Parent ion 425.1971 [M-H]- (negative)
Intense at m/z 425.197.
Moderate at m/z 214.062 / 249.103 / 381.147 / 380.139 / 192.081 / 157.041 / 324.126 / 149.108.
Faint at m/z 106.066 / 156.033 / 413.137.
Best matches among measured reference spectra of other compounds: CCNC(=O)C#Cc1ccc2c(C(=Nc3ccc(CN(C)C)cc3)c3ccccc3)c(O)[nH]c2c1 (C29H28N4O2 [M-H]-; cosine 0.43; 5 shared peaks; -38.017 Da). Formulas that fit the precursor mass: C23H32F2O3S (+0.8 ppm), C15H28F2N6O6 (+1.3 ppm), C18H27F5N4O2 (-2.4 ppm), C26H26N4O2 (-2.8 ppm), C14H32ClN8O3P (+4.8 ppm); 58 CHNOPSFCl formulas within 5 ppm. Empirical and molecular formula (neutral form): C26H26N4O2. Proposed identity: MEK inhibitor. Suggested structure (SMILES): c1c(CN(C)C)cccc1N=C(c1ccccc1)c1c(O)[nH]c2cc(C(=O)NC)ccc12. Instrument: Orbitrap ID-X, MSn scans merged into one pseudo-MS2. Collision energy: merged NCE 20/40/45/60.
